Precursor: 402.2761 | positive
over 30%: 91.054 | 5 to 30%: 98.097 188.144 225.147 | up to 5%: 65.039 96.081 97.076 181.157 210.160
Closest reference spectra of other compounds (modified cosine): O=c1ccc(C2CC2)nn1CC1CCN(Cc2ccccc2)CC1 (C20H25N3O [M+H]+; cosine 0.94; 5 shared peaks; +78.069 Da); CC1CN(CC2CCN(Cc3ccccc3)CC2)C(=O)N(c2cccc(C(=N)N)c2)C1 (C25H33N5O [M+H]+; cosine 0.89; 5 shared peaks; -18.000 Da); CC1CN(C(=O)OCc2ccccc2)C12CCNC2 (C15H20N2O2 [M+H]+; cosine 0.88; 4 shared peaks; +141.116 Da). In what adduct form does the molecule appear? [M+H]+. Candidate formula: C23H35N3O3. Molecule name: benzyl 4-{[4-(2,2-dimethylpropanoyl)piperazin-1-yl]methyl}piperidine-1-carboxylate. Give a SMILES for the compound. CC(C)(C)C(=O)N1CCN(CC2CCN(C(=O)OCc3ccccc3)CC2)CC1. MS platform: Bruker timsTOF Pro 2. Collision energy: 40 eV. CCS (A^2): 195.4.
